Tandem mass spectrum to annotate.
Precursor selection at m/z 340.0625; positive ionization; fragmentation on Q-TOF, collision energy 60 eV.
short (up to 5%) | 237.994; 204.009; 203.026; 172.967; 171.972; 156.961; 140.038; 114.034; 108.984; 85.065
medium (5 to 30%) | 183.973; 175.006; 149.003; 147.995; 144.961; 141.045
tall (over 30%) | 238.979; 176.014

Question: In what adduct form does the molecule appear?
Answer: [M+H]+
Question: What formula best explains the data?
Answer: C15H15Cl2N3O2
Question: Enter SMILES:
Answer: CC1(NC(=O)c2ccn(-c3ccc(Cl)c(Cl)c3)n2)CCOC1
